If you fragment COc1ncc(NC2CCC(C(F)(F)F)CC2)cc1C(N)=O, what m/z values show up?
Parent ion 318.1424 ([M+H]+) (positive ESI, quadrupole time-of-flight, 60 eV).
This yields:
92.0498:72, 93.0448:29, 108.0318:22, 109.0450:34, 111.0605:33, 119.0606:88, 131.0658:19, 147.0558:100
